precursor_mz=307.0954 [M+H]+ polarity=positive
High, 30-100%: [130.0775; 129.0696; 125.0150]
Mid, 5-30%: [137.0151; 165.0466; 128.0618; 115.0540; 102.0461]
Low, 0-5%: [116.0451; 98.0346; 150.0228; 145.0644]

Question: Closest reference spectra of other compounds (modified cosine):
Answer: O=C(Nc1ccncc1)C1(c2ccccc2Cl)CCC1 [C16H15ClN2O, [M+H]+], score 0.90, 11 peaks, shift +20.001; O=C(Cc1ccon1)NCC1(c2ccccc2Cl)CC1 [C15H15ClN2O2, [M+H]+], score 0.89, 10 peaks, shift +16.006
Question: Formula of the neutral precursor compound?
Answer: C14H15ClN4O2
Question: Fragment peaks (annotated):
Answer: 165.0466 C10H10Cl+, 137.0151 C8H6Cl+, 130.0775 C10H10+, 129.0696 C10H9+, 125.0150 C7H6Cl+
Question: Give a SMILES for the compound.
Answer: O=C(NCc1n[nH]c(=O)[nH]1)C1(c2cccc(Cl)c2)CCC1
Question: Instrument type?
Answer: Orbitrap ID-X
Question: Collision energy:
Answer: NCE 60%
